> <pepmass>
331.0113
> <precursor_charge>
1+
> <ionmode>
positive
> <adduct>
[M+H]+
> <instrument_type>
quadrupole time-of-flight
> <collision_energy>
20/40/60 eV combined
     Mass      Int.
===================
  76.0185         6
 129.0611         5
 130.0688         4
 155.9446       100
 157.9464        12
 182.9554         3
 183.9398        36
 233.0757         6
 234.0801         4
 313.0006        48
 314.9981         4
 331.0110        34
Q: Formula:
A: C12H15BrN2O2S
Q: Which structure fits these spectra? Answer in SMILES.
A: CC1CN(C(=O)c2ncccc2Br)CCS(=O)C1
Q: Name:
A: 4-(3-bromopyridine-2-carbonyl)-6-methyl-1lambda4,4-thiazepan-1-one
